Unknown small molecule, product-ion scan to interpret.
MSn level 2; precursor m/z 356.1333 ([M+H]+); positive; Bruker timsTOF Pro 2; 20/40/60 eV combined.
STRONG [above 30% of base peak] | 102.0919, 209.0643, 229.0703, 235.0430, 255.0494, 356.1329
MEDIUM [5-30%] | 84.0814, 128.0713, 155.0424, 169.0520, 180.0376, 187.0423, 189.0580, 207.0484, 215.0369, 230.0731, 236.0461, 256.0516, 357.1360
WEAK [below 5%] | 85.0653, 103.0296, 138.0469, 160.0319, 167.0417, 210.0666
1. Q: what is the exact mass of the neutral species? 355.1256
2. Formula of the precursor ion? C15H17F3N5O2+
3. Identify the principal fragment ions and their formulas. 255.0494 C10H6F3N4O+; 235.0430 C10H5F2N4O+; 229.0703 C9H8F3N4+; 102.0919 C5H12NO+; 84.0814 C5H10N+
4. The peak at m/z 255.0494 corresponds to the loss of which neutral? C5H11NO
5. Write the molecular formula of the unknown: C15H16F3N5O2
6. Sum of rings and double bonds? 9
7. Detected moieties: alcohol; urea; pyridine; pyrrolidine; pyrazole; trifluoromethyl
8. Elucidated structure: O=C(Nc1ccn(-c2ncccc2C(F)(F)F)n1)N1CCCC1CO
